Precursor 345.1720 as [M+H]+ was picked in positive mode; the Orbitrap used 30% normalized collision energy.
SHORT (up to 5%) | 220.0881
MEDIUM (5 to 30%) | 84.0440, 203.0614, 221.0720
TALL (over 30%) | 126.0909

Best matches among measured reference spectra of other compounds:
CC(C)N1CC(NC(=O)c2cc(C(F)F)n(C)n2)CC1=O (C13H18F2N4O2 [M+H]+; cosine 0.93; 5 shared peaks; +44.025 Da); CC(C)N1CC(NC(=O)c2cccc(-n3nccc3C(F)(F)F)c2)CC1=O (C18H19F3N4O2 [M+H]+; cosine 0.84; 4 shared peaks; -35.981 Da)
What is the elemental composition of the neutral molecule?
C18H21FN4O2
Structure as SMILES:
CC(C)N1CC(NC(=O)c2cc(-c3ccc(F)cc3)n(C)n2)CC1=O
Assigned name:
5-(4-fluorophenyl)-1-methyl-N-[5-oxo-1-(propan-2-yl)pyrrolidin-3-yl]-1H-pyrazole-3-carboxamide
